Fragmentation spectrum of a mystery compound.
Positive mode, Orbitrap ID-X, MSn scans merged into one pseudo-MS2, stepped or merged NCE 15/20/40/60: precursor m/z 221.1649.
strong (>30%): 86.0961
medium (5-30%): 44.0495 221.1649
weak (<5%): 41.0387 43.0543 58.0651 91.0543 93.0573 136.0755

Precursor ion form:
[M+H]+
Suggest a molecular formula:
C13H20N2O
Name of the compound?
prilocaine
Report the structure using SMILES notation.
CCCNC(C)C(=O)Nc1ccccc1C
